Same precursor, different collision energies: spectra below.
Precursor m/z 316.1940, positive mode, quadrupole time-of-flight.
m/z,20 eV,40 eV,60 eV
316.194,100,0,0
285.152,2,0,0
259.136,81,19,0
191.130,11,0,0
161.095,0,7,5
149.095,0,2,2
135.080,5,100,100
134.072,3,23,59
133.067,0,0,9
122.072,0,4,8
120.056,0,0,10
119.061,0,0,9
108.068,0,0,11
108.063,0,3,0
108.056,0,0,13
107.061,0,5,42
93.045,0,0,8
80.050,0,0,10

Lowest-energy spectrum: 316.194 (C17H23FN5+) on top. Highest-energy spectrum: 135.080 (C7H9N3+) on top.
{"adduct": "[M+H]+", "formula": "C17H22FN5", "smiles": "Cc1ccc(F)c(NCc2cnc(N3CCN(C)CC3)nc2)c1"}
